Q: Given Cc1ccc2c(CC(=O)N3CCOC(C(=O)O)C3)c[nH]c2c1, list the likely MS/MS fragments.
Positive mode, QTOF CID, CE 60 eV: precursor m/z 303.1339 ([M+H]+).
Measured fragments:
**moderate (5-30%)** 91.0547,115.0547 [C9H7+],117.0671,128.0498 [C9H6N+],129.0573 [C9H7N+],142.0655 [C10H8N+]
**major (above 30% of base peak)** 143.0736 [C10H9N+],144.0812 [C10H10N+]
Collision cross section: 168.8
